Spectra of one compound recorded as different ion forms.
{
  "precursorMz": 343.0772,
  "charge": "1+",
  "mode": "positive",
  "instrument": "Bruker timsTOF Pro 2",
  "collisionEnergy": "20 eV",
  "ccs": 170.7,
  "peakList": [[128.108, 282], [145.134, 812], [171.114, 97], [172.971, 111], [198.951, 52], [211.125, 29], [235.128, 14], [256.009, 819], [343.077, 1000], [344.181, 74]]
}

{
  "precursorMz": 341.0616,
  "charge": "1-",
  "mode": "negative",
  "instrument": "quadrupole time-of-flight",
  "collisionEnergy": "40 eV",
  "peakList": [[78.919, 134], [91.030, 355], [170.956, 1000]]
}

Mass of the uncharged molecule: 342.0699 from 343.0772 as [M+H]+; 342.0689 from 341.0616 as [M-H]-.
Elemental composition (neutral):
C13H19BrN4O2
Major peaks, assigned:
from the [M+H]+ precursor, 256.009 C9H11BrN3O+; 172.971 C5H6BrN2+; 171.114 C8H15N2O2+; 145.134 C7H17N2O+; 128.108 C7H14NO+
Which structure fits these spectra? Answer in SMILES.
N(C(=O)Nc1ccncc1Br)C(C)CN1CCOCC1
Which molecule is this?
1-(3-bromopyridin-4-yl)-3-[1-(morpholin-4-yl)propan-2-yl]urea
